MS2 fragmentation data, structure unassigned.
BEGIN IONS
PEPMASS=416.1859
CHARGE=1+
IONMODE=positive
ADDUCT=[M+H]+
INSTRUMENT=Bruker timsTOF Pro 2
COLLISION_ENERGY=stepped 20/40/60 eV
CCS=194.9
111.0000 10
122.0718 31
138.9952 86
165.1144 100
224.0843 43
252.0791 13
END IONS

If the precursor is [M+H]+, then M = 416.1859 - 1.0073 = 415.1786 Da.
Formula: C21H26ClN5O2, +2.7 ppm, RDBE 11 (one of 111 candidates at 10 ppm).
Which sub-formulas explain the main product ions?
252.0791 C13H15ClNO2+, loss of C8H12N4
224.0843 C12H15ClNO+, loss of C9H12N4O
165.1144 C8H13N4+, loss of C13H14ClNO2
138.9952 C7H4ClO+, loss of C14H23N5O
122.0718 C6H8N3+, loss of C15H19ClN2O2
111.0000 C6H4Cl+, loss of C15H23N5O2
Here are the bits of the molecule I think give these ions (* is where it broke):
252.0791 *C(=O)C(NC(=O)c1ccc(Cl)cc1)C(C)CC
224.0843 *C(NC(=O)c1ccc(Cl)cc1)C(C)CC
165.1144 *N1CCN(c2cnccn2)CC1
138.9952 *C(=O)c1ccc(Cl)cc1
The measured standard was 4-chloro-N-{3-methyl-1-oxo-1-[4-(pyrazin-2-yl)piperazin-1-yl]pentan-2-yl}benzamide (C21H26ClN5O2), SMILES N(C(=O)c1ccc(Cl)cc1)C(C(=O)N1CCN(c2cnccn2)CC1)C(C)CC.
